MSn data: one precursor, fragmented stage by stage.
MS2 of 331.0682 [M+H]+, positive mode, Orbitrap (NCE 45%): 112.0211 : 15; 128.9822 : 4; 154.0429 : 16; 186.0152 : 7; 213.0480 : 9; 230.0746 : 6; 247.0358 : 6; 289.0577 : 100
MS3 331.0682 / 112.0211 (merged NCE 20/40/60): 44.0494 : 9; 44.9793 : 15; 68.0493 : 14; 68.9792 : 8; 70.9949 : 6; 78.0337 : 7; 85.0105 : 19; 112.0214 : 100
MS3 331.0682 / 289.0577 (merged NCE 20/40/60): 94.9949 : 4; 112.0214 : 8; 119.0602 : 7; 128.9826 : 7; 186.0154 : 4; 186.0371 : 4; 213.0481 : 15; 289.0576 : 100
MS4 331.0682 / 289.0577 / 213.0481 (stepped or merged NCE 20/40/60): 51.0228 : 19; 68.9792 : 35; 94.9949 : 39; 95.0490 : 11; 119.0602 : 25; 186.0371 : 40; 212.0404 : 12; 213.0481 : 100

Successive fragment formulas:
C15H15N4OS2+, minus C2H2O gives C13H13N4S2+
Proposed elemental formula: C15H14N4OS2
SMILES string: CC(=O)Nc1nc(C)c(-c2csc(Nc3ccccc3)n2)s1
